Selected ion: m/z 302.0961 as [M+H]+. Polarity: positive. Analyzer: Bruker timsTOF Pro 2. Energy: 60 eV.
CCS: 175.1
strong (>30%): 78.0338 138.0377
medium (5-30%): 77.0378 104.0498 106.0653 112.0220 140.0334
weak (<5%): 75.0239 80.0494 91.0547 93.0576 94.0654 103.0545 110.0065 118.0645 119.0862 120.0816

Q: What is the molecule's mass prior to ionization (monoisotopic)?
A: 301.0885
Q: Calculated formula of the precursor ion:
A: C15H16N3O2S+
Q: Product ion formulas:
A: 138.0377 C7H8NS+; 112.0220 C5H6NS+; 106.0653 C7H8N+; 104.0498 C7H6N+; 78.0338 C5H4N+
Q: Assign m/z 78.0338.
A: C5H4N+
Q: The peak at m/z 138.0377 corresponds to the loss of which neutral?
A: C8H8N2O2
Q: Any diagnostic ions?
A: 77.0378 = phenyl
Q: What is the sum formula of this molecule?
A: C15H15N3O2S
Q: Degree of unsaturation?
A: 10
Q: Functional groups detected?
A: amide; thioether; benzene ring; pyridine
Q: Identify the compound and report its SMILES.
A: CC(Sc1ccccn1)C(=O)Nc1ccc(C(N)=O)cc1
Q: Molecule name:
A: 4-[2-(pyridin-2-ylsulfanyl)propanamido]benzamide
